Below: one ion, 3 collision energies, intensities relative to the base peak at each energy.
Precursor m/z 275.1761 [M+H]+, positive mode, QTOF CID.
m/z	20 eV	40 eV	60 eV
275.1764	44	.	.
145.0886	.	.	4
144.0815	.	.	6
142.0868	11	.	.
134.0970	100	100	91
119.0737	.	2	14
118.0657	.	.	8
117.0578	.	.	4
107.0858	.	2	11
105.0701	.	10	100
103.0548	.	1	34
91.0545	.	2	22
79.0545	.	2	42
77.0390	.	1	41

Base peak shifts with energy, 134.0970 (C9H12N+) first, then 105.0701 (C8H9+) at the top of the ramp.
FORMULA: C16H22N2O2
SMILES: Cc1cccc(N2CC(C(=O)NC(C)C)CC2=O)c1C
